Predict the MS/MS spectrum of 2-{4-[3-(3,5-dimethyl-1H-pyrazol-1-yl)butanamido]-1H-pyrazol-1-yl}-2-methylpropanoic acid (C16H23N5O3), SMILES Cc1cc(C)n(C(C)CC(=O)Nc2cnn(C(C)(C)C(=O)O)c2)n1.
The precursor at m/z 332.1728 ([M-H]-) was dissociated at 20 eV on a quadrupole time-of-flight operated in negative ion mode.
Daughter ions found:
95.061 = 27% (C5H7N2-)
163.089 = 4% (C9H11N2O-)
165.103 = 7% (C9H13N2O-)
192.114 = 56% (C10H14N3O-)
246.135 = 21% (C12H16N5O-)
261.171 = 5%
285.143 = 3%
288.183 = 81% (C15H22N5O-)
332.172 = 100% (C16H22N5O3-)
